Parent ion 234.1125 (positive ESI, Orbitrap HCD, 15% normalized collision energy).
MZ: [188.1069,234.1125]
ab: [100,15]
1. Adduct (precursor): [M+H]+
2. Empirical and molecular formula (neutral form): C13H15NO3
3. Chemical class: Carboxylic acids and derivatives
4. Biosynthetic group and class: Alkaloids > Pseudoalkaloids
5. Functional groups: carboxylic acid; lactam; benzene ring
6. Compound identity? (2R)-3-methyl-2-(1-oxo-2,3-dihydro-1H-isoindol-2-yl)butanoic acid
7. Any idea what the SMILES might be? CC(C)C(C(=O)O)N1Cc2ccccc2C1=O
8. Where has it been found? Hericium erinaceus
